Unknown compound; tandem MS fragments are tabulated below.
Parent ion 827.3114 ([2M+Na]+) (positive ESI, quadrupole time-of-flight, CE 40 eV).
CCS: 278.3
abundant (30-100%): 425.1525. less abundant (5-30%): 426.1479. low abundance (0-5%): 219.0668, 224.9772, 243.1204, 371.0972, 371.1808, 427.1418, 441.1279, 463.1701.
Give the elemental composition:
C21H26N2O4S
Structure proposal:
CCCOc1ccccc1NC(=O)c1cc(S(=O)(=O)N2CCCC2)ccc1C
